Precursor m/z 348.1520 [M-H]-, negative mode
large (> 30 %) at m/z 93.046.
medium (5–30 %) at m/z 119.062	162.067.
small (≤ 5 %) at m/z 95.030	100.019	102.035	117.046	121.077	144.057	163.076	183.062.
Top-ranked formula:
C21H20FN3O
What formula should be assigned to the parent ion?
C21H19FN3O-
Propose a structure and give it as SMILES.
O=C(NC(c1ccccc1)c1ccc(F)cc1)C1CCCc2[nH]cnc21
MS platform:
Bruker timsTOF Pro 2
Which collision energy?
60 eV
Collision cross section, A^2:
186.5
